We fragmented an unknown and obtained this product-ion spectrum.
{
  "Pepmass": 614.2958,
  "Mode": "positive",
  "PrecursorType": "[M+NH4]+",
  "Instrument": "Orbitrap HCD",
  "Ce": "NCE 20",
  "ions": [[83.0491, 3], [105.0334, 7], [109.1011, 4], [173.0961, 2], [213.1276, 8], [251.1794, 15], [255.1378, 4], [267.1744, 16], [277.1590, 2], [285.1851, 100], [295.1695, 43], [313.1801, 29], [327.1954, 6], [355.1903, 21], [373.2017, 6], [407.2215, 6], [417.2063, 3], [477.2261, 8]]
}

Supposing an [M+NH4]+ ion, M works out to 614.2958 - 18.0338 = 596.2620 Da.
5 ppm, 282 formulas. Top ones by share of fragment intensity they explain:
C33H40O10 -0.3 ppm, 100%
C25H35F3N10O2S +0.4 ppm, 100%
C26H39F2N8O2PS -0.4 ppm, 100%
Candidate C33H40O10 preferred (-0.3 ppm, RDBE 14); candidates such as C25H35F3N10O2S achieve the same coverage only with more heteroatom kinds.
Annotated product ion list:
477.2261 C29H33O6+, loss of C4H11NO4
373.2017 C22H29O5+, loss of C11H15NO5
355.1903 C22H27O4+, loss of C11H17NO6
105.0334 C7H5O+, loss of C26H39NO9; benzoyl
Putative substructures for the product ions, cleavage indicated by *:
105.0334 *C(=O)c1ccccc1
Which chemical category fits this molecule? Diterpenoids
The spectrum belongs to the C33H40O10 compound CC(=O)OC1C(C)=CC(=O)C(OC(C)=O)C(C)(C)C=CC(C)C(=O)C2(OC(C)=O)CC(C)C(OC(=O)c3ccccc3)C12.
